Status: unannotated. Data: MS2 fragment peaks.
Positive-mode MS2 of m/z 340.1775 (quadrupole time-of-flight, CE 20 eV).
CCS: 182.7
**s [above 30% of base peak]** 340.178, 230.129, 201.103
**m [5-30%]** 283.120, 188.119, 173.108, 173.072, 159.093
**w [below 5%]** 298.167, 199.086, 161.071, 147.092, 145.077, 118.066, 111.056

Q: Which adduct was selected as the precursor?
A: [M+H]+
Q: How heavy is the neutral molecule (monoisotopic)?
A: 339.1695
Q: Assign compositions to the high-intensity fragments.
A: 230.129 C13H16N3O+; 201.103 C12H13N2O+; 188.119 C11H14N3+; 173.108 C11H13N2+; 159.093 C10H11N2+
Q: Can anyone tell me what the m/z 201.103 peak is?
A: C12H13N2O+
Q: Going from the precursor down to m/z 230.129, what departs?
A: C5H6N2O
Q: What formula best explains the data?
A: C18H21N5O2
Q: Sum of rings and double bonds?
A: 11
Q: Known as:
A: (4R,5S)-1-cyclopropyl-4-{[(3-cyclopropyl-1,2,4-oxadiazol-5-yl)methyl]amino}-5-(pyridin-3-yl)pyrrolidin-2-one
Q: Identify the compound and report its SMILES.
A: O=C1CC(NCc2nc(C3CC3)no2)C(c2cccnc2)N1C1CC1
